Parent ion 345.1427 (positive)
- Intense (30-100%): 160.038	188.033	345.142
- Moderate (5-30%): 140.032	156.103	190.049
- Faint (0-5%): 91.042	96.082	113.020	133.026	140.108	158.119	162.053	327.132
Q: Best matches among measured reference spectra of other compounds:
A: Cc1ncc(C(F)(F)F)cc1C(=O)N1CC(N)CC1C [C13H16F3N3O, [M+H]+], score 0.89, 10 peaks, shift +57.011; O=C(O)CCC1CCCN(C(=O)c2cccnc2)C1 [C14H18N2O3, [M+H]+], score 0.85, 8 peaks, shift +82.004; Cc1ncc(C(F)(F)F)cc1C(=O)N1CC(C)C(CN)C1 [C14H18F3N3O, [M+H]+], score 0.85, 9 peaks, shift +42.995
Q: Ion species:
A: [M+H]+
Q: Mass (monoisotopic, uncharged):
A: 344.1348
Q: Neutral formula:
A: C16H19F3N2O3
Q: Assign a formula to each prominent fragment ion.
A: 190.049 C8H7F3NO+; 188.033 C8H5F3NO+; 160.038 C7H5F3N+
Q: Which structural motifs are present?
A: carboxylic acid, amide, pyridine, trifluoromethyl
Q: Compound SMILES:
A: Cc1ncc(C(F)(F)F)cc1C(=O)N1CCCC(CC(=O)O)CC1
Q: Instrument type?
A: Bruker timsTOF Pro 2
Q: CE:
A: 20/40/60 eV combined
Q: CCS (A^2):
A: 175.0
